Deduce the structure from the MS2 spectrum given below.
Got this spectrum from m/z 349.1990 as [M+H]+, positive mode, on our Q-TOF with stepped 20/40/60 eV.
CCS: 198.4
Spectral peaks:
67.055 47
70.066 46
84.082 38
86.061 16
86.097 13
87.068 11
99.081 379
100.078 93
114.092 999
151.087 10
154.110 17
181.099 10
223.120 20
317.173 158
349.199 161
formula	C16H24N6O3
smiles	COC1(c2noc(-c3cn(CCN4CCOCC4)nn3)n2)CCCC1
